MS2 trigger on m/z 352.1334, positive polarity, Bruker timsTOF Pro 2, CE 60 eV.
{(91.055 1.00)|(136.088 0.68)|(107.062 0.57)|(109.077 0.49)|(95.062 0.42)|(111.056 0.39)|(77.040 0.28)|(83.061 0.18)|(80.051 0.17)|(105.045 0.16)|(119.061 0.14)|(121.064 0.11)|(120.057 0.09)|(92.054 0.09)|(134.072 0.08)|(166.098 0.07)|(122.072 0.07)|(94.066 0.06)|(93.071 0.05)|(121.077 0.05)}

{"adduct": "[M+H]+", "formula": "C16H21N3O4S", "precursor_ion": "C16H22N3O4S+", "smiles": "N1(S(=O)(=O)c2cc(C)ccc2OC)CCOC(c2cnn(C)c2)C1"}
